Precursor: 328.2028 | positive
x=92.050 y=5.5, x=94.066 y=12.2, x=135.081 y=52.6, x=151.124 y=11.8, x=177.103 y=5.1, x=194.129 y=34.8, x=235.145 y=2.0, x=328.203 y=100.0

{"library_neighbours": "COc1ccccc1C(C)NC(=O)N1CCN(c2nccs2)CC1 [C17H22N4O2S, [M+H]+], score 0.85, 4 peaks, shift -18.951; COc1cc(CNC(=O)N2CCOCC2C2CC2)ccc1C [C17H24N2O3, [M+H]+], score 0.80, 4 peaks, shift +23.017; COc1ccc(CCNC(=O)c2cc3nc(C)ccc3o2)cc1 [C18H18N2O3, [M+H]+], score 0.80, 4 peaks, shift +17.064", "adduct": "[M+H]+", "formula": "C19H25N3O2", "fragments": "194.129 C10H16N3O+; 135.081 C9H11O+; 94.066 C6H8N+", "smiles": "COc1ccccc1C(C)NC(=O)N(Cc1cccnc1)C(C)C", "name": "3-[1-(2-methoxyphenyl)ethyl]-1-(propan-2-yl)-1-[(pyridin-3-yl)methyl]urea", "instrument": "Bruker timsTOF Pro 2", "collision_energy": "20 eV", "ccs": "177.2"}
